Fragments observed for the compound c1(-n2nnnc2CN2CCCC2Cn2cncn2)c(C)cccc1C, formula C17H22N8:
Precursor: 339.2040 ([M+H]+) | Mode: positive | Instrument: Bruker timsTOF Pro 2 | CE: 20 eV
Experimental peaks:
96.0813 (38.4)
159.0928 (2.4)
165.1144 (100.0)
242.1662 (3.5)
270.1721 (5.7)
339.2050 (2.3)
